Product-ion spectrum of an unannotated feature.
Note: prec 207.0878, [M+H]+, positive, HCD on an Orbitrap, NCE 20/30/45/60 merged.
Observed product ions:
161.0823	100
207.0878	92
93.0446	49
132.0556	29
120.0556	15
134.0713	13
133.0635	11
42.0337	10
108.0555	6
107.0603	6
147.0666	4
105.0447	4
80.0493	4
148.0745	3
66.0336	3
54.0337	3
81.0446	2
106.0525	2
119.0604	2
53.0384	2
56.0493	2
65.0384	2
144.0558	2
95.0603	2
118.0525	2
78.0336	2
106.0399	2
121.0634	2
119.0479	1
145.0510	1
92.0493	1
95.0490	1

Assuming [M+H]+, subtracting the adduct gives 207.0878 - 1.0073 = 206.0805 Da for the neutral.
Within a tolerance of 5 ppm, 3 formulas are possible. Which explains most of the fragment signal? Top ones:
C9H10N4O2 +0.7 ppm, 100%
C9H18OS2 +3.0 ppm, 1%
C6H11FN4O3 -4.8 ppm, 10%
For C9H10N4O2, m/z 161.0823 corresponds to C8H9N4+; C6H11FN4O3 offers no such fragment.
Fragment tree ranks C9H10N4O2 first (+0.7 ppm, RDBE 7).
Taking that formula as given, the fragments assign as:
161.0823 C8H9N4+, loss of formic acid (or H2O + CO) (CH2O2)
148.0745 C7H8N4+, loss of C2H3O2
147.0666 C7H7N4+, loss of acetic acid (C2H4O2)
132.0556 C7H6N3+, loss of C2H5NO2
93.0446 C5H5N2+, loss of C4H6N2O2
So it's Cn1cc(-c2ccn(CC(=O)O)n2)cn1, which fits C9H10N4O2.
